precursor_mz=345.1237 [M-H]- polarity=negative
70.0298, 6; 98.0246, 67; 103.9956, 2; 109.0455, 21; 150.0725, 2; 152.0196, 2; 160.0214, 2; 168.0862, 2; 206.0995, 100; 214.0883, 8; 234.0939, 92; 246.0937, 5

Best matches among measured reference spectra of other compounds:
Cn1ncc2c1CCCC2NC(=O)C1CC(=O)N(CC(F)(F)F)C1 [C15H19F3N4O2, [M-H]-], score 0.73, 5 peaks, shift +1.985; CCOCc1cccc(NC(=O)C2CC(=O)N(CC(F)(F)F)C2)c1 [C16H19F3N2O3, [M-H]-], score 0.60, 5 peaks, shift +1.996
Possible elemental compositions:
C16H18F4N2O2 (+1.5 ppm), C11H19ClF4N6 (+4.0 ppm), C12H27ClN2O5S (-5.6 ppm), C12H25Cl2FN4O2 (-8.3 ppm), C13H29Cl2N2O2P (-9.8 ppm); 78 CHNOPSFCl formulas within 10 ppm
Empirical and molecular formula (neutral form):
C16H18F4N2O2
Precursor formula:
C16H17F4N2O2-
Which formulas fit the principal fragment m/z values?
234.0939 C13H13FNO2-, 109.0455 C7H6F-, 98.0246 C4H4NO2-
Annotation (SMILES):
O=C(NCCCc1cccc(F)c1)C1CC(=O)N(CC(F)(F)F)C1
What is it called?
N-[3-(3-fluorophenyl)propyl]-5-oxo-1-(2,2,2-trifluoroethyl)pyrrolidine-3-carboxamide
Which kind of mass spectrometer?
Bruker timsTOF Pro 2
Collision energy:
40 eV
Collision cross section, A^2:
180.4
